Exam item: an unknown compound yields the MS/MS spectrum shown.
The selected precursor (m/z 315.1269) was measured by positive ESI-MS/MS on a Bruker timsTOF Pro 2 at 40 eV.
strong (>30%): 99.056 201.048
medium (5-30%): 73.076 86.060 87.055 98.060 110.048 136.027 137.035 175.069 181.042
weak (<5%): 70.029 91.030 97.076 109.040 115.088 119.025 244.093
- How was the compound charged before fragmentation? [M+H]+
- Give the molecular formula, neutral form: C13H16F2N4O3
- Identify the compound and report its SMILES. O=C1CCN(C(=O)Nc2cccnc2OCC(F)F)CCN1
- Chemical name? N-[2-(2,2-difluoroethoxy)pyridin-3-yl]-5-oxo-1,4-diazepane-1-carboxamide
